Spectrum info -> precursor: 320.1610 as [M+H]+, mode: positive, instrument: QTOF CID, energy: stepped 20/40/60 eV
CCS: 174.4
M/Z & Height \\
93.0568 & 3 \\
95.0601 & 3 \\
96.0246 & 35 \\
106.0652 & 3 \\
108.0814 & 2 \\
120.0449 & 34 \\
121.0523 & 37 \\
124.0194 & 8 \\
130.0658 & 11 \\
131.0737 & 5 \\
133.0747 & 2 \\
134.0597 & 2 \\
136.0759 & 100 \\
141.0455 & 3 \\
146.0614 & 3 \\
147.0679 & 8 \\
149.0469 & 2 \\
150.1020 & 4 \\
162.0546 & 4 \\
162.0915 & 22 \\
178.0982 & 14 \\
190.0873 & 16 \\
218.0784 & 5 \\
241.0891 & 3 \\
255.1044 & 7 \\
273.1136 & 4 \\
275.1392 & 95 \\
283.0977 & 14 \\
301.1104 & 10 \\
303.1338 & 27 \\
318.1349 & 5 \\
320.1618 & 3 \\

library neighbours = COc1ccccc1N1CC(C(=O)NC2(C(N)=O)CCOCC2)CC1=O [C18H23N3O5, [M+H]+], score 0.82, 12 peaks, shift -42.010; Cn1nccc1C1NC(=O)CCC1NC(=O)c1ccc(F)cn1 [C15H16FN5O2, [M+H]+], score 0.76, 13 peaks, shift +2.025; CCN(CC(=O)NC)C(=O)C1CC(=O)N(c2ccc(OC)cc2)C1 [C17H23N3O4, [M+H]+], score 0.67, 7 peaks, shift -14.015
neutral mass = 319.1532
candidate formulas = C16H21N3O4 (+1.6 ppm), C16H21F4NO (-6.9 ppm), C15H24F2NO2P (+7.7 ppm); 30 CHNOPSFCl formulas within 10 ppm
formula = C16H21N3O4
fragments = 275.1392 C15H19N2O3+; 136.0759 C8H10NO+; 121.0523 C7H7NO+
neutral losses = CH3NO (formamide (or NH3 + CO)) to 275.1392
rdbe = 8
groups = amide; lactam; methoxy; benzene ring
smiles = O=C1CC(C(=O)NC(C)(C)C(N)=O)CN1c1ccccc1OC
